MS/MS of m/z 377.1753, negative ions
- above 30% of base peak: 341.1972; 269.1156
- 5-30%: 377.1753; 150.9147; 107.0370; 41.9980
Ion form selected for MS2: [M+Cl]-. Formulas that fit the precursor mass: C11H28ClFN8O (+0.1 ppm), C19H26N4O2 (+0.9 ppm), C9H27FN10OS (-4.4 ppm), C18H31ClN2O2 (-4.4 ppm); 18 CHNOPSFCl formulas within 5 ppm. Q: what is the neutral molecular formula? C19H26N4O2. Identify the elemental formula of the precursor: C19H26ClN4O2-. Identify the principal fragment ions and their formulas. 341.1972 C19H25N4O2-, 41.9980 CNO-. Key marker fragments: 41.9980 = cyanate. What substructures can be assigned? amide, tertiary amine, benzene ring, pyrazole. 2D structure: c1cc(NC(=O)c2n[nH]c3c2CCCCC3)ccc1OCCN(C)C. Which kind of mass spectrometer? Orbitrap ID-X. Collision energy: merged NCE 15/20/60.
